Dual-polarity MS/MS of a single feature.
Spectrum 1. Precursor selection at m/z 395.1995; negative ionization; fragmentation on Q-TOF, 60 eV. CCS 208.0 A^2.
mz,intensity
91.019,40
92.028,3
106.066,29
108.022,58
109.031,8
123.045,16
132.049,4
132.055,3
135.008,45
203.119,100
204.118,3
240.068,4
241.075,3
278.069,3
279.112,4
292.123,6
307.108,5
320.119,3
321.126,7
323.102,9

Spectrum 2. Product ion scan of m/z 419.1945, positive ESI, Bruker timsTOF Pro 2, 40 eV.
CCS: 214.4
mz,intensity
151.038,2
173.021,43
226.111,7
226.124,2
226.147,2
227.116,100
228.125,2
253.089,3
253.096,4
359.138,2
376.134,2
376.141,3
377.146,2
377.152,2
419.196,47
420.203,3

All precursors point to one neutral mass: 396.2068 from 395.1995 as [M-H]-, 396.2053 from 419.1945 as [M+Na]+.
Question: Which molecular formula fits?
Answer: C23H28N2O4
Question: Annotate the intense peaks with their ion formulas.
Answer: from the [M-H]- precursor, 323.102 C18H15N2O4-, 203.119 C12H15N2O-, 123.045 C7H7O2-, 106.066 C7H8N-, 91.019 C6H3O-
Question: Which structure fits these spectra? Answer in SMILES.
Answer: COc1ccc(C(=O)Nc2cc(C(=O)NCC3CC3)ccc2C)c(OC(C)C)c1
